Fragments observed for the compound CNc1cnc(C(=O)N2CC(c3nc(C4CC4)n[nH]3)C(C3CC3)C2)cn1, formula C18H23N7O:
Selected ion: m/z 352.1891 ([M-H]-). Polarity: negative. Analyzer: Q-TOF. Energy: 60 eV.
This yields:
strong, above 30% of base peak: [174.104 [C10H12N3-] / 217.146 [C12H17N4-]]
medium, 5-30%: [121.064 / 122.072 [C6H8N3-] / 134.072 [C7H8N3-] / 147.080 / 158.072 [C9H8N3-] / 171.080 / 172.087 [C10H10N3-] / 186.104 [C11H12N3-] / 188.119 [C11H14N3-] / 215.130 [C12H15N4-]]
weak, below 5%: [93.033 [C6H5O-] / 148.087 [C8H10N3-] / 161.096 / 186.091]
